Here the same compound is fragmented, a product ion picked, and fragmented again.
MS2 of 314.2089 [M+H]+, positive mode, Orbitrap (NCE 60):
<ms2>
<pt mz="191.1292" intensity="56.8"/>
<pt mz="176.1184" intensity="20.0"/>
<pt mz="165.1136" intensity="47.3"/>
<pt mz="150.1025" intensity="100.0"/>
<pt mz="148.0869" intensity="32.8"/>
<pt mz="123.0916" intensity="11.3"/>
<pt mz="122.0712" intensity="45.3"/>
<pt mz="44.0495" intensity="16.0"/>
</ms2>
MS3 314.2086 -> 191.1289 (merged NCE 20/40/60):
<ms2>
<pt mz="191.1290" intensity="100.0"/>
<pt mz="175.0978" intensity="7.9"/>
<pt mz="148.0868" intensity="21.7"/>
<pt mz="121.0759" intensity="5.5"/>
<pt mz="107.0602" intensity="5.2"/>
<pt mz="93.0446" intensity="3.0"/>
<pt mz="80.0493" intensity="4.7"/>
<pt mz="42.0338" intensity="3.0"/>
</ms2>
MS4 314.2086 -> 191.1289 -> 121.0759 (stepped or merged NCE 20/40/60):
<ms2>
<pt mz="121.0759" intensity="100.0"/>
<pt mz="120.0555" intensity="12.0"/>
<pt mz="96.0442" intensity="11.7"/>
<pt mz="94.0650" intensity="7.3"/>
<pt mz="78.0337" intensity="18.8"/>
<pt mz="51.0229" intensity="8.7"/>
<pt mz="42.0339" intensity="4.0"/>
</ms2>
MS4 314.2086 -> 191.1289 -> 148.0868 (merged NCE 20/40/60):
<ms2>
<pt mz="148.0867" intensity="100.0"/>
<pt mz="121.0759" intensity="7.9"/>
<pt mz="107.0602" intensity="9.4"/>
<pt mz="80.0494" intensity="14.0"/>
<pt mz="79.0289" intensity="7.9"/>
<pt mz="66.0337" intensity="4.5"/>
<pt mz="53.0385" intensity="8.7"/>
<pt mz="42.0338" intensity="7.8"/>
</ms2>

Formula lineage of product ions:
C16H24N7+ -(C6H9N3)-> C10H15N4+ -(C3H6N2)-> C7H9N2+
C16H24N7+ -(C6H9N3)-> C10H15N4+ -(C2H5N)-> C8H10N3+
1. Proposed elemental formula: C16H23N7
2. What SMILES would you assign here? CCc1cc(N2CCN(c3ccc(N(C)C)nn3)CC2)ncn1
3. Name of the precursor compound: 6-[4-(6-Ethylpyrimidin-4-yl)piperazin-1-yl]-N,N-dimethylpyridazin-3-amine
